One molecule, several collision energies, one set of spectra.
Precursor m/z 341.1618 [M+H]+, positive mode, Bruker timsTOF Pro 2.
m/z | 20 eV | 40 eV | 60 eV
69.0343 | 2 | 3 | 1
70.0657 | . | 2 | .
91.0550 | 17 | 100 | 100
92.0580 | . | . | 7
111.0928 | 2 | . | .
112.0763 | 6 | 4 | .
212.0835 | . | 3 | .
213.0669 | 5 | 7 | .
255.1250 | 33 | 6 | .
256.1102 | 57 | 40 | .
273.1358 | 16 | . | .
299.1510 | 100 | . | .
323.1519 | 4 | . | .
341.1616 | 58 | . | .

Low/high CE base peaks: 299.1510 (C16H19N4O2+) / 91.0550 (C7H7+).
1. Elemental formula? C18H20N4O3
2. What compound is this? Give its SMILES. CC1CC(=O)NCCN1C(=O)c1ccc(=O)n(Cc2ccccc2)n1
3. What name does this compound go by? 1-(1-benzyl-6-oxo-1,6-dihydropyridazine-3-carbonyl)-7-methyl-1,4-diazepan-5-one
